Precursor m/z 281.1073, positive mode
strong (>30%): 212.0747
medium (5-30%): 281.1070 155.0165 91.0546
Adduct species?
[M+H]+
How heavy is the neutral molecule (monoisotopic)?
280.0994
Candidate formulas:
C12H16N4O2S (+2.2 ppm), C10H21N2O3PS (-3.7 ppm), C11H18ClF5 (-6.1 ppm), C9H14F2N4O4 (+6.1 ppm); 28 CHNOPSFCl formulas within 10 ppm
Write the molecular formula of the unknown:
C12H16N4O2S
Main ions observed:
212.0747 C10H14NO2S+, 155.0165 C7H7O2S+, 91.0546 C7H7+
What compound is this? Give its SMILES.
S(=O)(=O)(c1ccc(C)cc1)N(C)CCn1cnnc1
Which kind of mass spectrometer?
Bruker timsTOF Pro 2
Collision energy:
20 eV
Collision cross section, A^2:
162.8
